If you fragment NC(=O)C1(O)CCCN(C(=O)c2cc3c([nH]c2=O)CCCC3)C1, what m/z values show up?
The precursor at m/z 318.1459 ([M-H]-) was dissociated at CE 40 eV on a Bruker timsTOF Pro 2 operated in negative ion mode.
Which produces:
major | 148.078 [C9H10NO-], 191.083 [C10H11N2O2-], 192.068, 173.073 [C10H9N2O-], 273.125 [C15H17N2O3-], 300.136 [C16H18N3O3-]
moderate | 125.072 [C6H9N2O-], 255.114 [C15H15N2O2-]
Collision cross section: 177.9
